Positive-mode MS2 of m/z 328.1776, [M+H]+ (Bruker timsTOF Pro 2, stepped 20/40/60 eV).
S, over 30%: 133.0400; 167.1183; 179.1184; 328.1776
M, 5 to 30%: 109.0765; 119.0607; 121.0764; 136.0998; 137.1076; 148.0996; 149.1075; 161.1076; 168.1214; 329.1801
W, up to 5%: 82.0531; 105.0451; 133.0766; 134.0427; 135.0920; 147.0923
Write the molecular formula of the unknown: C17H21N5O2. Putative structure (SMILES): CCn1ccnc1C1OCCC1CNC(=O)c1cc(C#N)[nH]c1C.
